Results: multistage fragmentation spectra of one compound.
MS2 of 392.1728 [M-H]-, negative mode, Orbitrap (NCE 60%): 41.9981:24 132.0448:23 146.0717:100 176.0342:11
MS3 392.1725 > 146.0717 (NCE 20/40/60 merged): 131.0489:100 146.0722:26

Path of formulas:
C21H22N5O3- -(C13H14N2O3)-> C8H8N3-
Q: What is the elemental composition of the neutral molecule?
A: C21H23N5O3
Q: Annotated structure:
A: Cc1c(NC(=O)c2cnc3c(c2)c(C)nn3C)cccc1C(=O)N1CCOCC1
